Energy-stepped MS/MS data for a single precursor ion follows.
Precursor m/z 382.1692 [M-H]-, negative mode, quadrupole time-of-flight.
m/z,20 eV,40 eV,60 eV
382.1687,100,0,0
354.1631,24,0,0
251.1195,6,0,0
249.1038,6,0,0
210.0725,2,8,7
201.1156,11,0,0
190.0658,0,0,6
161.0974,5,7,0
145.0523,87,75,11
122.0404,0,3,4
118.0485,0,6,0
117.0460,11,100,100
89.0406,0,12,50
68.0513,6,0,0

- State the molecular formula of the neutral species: C20H22FN5O2
- Structure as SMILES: COCc1cc(F)ccc1NC(=O)C(C(C)C)n1nnc(-c2ccccc2)n1
- What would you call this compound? N-[4-fluoro-2-(methoxymethyl)phenyl]-3-methyl-2-(5-phenyl-2H-1,2,3,4-tetrazol-2-yl)butanamide
